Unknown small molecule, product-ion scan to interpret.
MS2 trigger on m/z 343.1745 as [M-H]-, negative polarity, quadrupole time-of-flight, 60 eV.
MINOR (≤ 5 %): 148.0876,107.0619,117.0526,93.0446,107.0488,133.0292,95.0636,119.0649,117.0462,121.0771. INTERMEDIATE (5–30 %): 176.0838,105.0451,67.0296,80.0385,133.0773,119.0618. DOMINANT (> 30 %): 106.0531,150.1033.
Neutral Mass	344.1824
Precursor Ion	C16H22F3N4O-
Fragments	176.0838 C9H10N3O-, 150.1033 C8H12N3-, 133.0773 C8H9N2-, 119.0618 C7H7N2-, 106.0531 C6H6N2-, 105.0451 C6H5N2-, 80.0385 C4H4N2-, 67.0296 C3H3N2-
Formula	C16H23F3N4O
Rdbe	6
Groups	urea; piperidine; pyrazole; trifluoromethyl
Smiles	O=C(NC1CCC(C(F)(F)F)CC1)N1CCCCC1c1cn[nH]c1
Name	2-(1H-pyrazol-4-yl)-N-[4-(trifluoromethyl)cyclohexyl]piperidine-1-carboxamide
